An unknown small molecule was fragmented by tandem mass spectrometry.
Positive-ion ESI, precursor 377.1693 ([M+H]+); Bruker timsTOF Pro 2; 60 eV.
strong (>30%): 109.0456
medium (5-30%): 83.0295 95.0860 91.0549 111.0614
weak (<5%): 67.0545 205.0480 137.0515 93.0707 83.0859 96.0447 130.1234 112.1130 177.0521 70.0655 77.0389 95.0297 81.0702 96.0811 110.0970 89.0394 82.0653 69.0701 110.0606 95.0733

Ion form [M+H]+; neutral M computed as 377.1693 - 1.0073 = 376.1620.
Taking C17H23F3N2O4 from the 97 candidates at 10 ppm (+2.7 ppm error, RDBE 6).
Product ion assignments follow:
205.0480 C9H8F3O2+, loss of C8H16N2O2
95.0860 C7H11+, loss of C10H13F3N2O4
83.0859 C6H11+, loss of C11H13F3N2O4
67.0545 C5H7+, loss of C12H17F3N2O4
Fragment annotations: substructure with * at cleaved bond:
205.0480 *Cc1c(OC)cccc1OC(F)(F)F
Here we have 3-(hydroxymethyl)-N-{[2-methoxy-6-(trifluoromethoxy)phenyl]methyl}-3,4-dimethylpyrrolidine-1-carboxamide, C17H23F3N2O4, whose SMILES is COc1cccc(OC(F)(F)F)c1CNC(=O)N1CC(C)C(C)(CO)C1.
